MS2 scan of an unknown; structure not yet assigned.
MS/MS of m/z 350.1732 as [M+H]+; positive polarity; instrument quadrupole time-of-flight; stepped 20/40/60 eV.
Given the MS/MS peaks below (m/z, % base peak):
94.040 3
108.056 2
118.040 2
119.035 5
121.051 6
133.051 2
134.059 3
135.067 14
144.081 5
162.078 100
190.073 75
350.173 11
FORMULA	C18H19N7O
SMILES	CN(CC(=O)NCCc1c[nH]c2ccccc12)c1ncnc2nc[nH]c12
